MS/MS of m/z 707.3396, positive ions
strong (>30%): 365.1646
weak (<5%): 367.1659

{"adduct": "[2M+Na]+", "formula": "C20H23FN2O2", "instrument": "Bruker timsTOF Pro 2", "collision_energy": "20 eV", "ccs": "265.1"}
